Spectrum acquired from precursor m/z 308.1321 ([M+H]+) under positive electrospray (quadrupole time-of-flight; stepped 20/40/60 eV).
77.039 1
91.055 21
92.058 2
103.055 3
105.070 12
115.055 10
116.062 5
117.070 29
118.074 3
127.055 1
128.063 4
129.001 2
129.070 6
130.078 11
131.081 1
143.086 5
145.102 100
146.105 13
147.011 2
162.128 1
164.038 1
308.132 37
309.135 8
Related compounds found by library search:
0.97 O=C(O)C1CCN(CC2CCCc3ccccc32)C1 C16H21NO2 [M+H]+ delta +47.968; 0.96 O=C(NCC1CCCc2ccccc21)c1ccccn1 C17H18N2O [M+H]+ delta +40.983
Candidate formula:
C16H21NO3S
Fragmentation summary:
145.102 C11H13+, 117.070 C9H9+, 91.055 C7H7+
Any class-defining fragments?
91.055 = benzyl/tropylium
What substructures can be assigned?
amide, sulfone, benzene ring
SMILES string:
O=C(NCC1CCCc2ccccc21)C1CCS(=O)(=O)C1
